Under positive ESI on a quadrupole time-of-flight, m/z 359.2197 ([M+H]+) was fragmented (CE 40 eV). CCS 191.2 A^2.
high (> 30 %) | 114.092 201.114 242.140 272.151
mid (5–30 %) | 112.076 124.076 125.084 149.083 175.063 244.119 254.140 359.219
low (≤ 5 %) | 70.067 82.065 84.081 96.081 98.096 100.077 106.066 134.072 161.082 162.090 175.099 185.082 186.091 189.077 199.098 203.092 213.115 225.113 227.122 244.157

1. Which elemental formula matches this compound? C18H26N6O2
2. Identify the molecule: 3-({1-methyl-1H-pyrazolo[3,4-b]pyridin-4-yl}amino)-1-[2-(morpholin-4-yl)ethyl]piperidin-2-one
3. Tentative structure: C1COCCN1CCN1CCCC(Nc2ccnc3c2cnn3C)C1=O
